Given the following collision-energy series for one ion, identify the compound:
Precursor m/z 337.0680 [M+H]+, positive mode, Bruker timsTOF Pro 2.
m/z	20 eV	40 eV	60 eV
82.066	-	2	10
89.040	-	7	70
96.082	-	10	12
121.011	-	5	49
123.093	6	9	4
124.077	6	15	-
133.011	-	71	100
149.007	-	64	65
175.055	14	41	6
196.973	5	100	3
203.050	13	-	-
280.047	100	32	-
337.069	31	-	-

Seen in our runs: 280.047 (C13H14NO2S2+) tops the low-energy scan, 133.011 (C8H5S+) tops the high-energy scan.
{"fragments": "280.047 C13H14NO2S2+; 196.973 C8H5O2S2+; 133.011 C8H5S+; 124.077 C7H10NO+; 96.082 C6H10N+; 89.040 C7H5+; 82.066 C5H8N+", "formula": "C15H16N2O3S2", "smiles": "O=C1NCCC12CCCN2S(=O)(=O)c1csc2ccccc12"}
